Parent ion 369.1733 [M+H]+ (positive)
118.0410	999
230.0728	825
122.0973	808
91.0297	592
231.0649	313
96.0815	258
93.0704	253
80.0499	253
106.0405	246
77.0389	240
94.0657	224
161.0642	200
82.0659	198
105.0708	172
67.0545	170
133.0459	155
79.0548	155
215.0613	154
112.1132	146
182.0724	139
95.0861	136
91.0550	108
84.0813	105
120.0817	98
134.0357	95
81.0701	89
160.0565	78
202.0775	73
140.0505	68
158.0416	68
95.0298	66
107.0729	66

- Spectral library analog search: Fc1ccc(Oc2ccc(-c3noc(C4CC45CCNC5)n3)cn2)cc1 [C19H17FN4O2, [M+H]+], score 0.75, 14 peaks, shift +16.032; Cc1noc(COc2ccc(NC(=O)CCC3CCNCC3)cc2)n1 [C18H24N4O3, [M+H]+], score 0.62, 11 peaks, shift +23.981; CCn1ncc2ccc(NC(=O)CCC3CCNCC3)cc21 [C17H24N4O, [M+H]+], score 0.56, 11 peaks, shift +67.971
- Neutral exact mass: 368.1649
- Top-ranked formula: C20H21FN4O2
- What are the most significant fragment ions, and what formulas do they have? 230.0728 C12H9FN3O+, 96.0815 C6H10N+, 93.0704 C7H9+
- Which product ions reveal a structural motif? 84.0813 = tetrahydropyridinium (piperidine type); 77.0389 = phenyl
- Structural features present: secondary amine; benzene ring; pyridine; piperidine; aryl fluoride
- Can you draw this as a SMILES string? Fc1ccc(Oc2ccc(-c3noc(CCC4CCNCC4)n3)cn2)cc1
- Which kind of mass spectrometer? Bruker timsTOF Pro 2
- Energy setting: 60 eV
- Collision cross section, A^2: 198.2
